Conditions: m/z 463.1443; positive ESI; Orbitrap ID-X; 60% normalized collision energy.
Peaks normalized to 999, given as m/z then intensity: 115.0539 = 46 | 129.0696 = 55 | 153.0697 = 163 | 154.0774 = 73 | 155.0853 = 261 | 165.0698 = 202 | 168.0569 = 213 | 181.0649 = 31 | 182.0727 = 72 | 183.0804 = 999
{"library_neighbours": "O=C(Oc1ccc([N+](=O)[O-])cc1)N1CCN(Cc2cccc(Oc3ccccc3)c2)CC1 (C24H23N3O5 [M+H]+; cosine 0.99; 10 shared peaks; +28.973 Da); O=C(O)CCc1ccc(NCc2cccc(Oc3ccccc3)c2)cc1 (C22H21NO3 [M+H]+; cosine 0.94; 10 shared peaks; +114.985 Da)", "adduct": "[M+H]+", "formula": "C21H20F6N2O3", "fragments": "183.0804 C13H11O+, 168.0569 C12H8O+, 165.0698 C13H9+, 155.0853 C12H11+, 153.0697 C12H9+", "rdbe": "10", "smiles": "O=C(OC(C(F)(F)F)C(F)(F)F)N1CCN(Cc2cccc(Oc3ccccc3)c2)CC1"}
